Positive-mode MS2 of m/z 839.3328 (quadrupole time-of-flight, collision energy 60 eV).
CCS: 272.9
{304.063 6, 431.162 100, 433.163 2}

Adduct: [2M+Na]+. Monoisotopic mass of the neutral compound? 408.1719. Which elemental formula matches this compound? C20H28N2O5S. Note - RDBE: 8.
